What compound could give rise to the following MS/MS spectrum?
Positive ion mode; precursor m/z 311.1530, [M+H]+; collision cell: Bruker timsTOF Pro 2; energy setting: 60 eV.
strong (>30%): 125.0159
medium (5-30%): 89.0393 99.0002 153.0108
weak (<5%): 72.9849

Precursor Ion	C16H24ClN2O2+
Fragments	153.0108 C8H6ClO+; 125.0159 C7H6Cl+; 89.0393 C7H5+
Diagnostic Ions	125.0159 = chlorobenzyl
Formula	C16H23ClN2O2
Smiles	Cc1cc(Cl)ccc1C(=O)N1CCN(CC(C)O)CC1C
Name	1-[4-(4-chloro-2-methylbenzoyl)-3-methylpiperazin-1-yl]propan-2-ol
